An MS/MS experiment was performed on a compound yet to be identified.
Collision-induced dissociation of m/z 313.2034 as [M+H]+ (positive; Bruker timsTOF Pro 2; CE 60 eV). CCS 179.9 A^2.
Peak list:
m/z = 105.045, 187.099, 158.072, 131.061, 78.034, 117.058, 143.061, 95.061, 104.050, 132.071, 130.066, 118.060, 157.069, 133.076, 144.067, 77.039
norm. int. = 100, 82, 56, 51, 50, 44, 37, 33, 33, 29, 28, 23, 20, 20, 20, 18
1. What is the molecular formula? C18H24N4O
2. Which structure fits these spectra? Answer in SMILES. Cc1cnn(-c2cccc(N3CCC(OC4CCC4)CC3)n2)c1
